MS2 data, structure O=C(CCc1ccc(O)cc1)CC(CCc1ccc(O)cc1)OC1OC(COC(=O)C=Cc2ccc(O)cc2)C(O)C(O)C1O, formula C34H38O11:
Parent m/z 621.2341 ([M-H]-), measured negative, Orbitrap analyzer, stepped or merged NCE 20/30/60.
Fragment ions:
mz,intensity,formula
265.070,999,C13H13O6-
145.029,659,C9H5O2-
119.050,659,C8H7O-
235.060,511,C12H11O5-
325.091,459,
161.061,458,C10H9O2-
205.050,399,C11H9O4-
163.040,396,C9H7O3-
83.050,204,C5H7O-
133.066,175,C9H9O-
189.092,105,C12H13O2-
177.056,88,C10H9O3-
59.014,88,C2H3O2-
117.035,85,C8H5O-
313.070,70,C17H13O6-
295.132,63,
71.013,46,C3H3O2-
132.058,43,C9H8O-
283.025,41,
93.034,40,C6H5O-
